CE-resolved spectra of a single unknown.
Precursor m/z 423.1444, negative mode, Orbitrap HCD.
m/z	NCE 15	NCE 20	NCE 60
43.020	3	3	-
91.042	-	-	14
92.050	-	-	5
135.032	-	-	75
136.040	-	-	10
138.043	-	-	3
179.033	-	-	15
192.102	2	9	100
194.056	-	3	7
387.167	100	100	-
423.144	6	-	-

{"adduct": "[M+Cl]-", "fragments": "387.167 C19H23N4O5-; 91.042 C6H5N-", "formula": "C19H24N4O5", "smiles": "CCCCOC(=O)c1ccc(NC(=O)CNC(=O)c2cn(C)nc2OC)cc1"}
